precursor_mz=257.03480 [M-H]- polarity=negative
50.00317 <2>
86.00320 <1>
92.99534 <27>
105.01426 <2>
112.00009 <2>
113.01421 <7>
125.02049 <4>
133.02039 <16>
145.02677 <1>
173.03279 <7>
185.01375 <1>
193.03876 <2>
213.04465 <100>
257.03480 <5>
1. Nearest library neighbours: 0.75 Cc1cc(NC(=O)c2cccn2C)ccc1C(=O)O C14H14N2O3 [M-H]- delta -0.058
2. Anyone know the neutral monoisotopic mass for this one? 258.0428
3. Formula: C8H7F5N2O2
4. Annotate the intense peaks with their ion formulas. 213.04465 C7H6F5N2-; 173.03279 C7H4F3N2-
5. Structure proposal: CCn1nc(C(F)(F)F)c(C(=O)O)c1C(F)F
6. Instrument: Orbitrap ID-X
7. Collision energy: merged NCE 15/20/60
